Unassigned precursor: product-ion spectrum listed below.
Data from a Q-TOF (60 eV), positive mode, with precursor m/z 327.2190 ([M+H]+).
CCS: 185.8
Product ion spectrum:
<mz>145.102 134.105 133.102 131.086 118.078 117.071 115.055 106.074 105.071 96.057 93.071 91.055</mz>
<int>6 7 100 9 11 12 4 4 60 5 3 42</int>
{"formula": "C19H26N4O", "smiles": "CC(C)c1ccc(C2(C(=O)NC(C)c3nc[nH]n3)CCCC2)cc1"}
